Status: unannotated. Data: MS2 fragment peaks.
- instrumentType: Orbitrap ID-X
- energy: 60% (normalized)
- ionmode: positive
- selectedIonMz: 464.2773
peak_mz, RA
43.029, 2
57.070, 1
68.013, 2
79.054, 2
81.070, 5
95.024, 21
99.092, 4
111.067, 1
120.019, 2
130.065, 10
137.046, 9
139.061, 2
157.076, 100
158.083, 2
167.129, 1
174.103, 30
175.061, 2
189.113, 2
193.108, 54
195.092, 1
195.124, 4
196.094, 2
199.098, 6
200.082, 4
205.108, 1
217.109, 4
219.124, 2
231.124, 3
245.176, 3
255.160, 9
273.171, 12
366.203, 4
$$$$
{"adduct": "[M+H]+", "formula": "C25H33N7O2", "rdbe": "13", "smiles": "CCCCNc1ncc(C(=O)NCc2ccc(-n3ccnc3)cc2)c(NC2CCC(O)CC2)n1"}
